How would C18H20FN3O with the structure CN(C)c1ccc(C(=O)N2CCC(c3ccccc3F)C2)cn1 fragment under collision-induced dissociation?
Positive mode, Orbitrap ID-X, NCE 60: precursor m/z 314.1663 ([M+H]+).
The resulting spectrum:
[
[78.0335:23.2]
[80.0492:19.5]
[82.0648:10.0]
[94.0648:8.2]
[106.0285:17.2]
[108.0441:19.3]
[108.0679:4.6]
[108.0806:5.6]
[109.0446:8.8]
[121.0758:14.5]
[122.0837:5.4]
[123.0915:12.5]
[124.0755:7.9]
[135.0552:78.8]
[149.0718:11.5]
[151.0865:100.0]
]
